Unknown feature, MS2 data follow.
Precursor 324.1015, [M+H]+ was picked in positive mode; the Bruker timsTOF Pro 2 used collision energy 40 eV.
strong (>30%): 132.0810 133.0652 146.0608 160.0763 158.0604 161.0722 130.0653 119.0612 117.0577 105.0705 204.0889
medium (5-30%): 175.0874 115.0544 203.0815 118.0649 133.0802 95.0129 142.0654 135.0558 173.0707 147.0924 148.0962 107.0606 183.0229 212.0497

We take [M+H]+, so the intact neutral weighs 324.1015 - 1.0073 = 323.0942 Da.
Of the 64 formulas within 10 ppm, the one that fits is C14H17N3O4S (+0.8 ppm, RDBE 8).
Assigned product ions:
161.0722 C9H9N2O+, loss of C5H9NO3S
160.0763 C10H10NO+, loss of C4H8N2O3S
158.0604 C10H8NO+, loss of C4H10N2O3S
146.0608 C9H8NO+, loss of C5H10N2O3S
133.0652 C9H9O+, loss of C5H9N3O3S
132.0810 C9H10N+, loss of C5H8N2O4S
130.0653 C9H8N+, loss of C5H10N2O4S
117.0577 C8H7N+, loss of C6H11N2O4S
105.0705 C8H9+, loss of C6H9N3O4S
The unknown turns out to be N-[4-(2,6-dioxopiperidin-4-yl)phenyl]azetidine-1-sulfonamide; its formula is C14H17N3O4S and its SMILES is O=C1CC(c2ccc(NS(=O)(=O)N3CCC3)cc2)CC(=O)N1.
Similar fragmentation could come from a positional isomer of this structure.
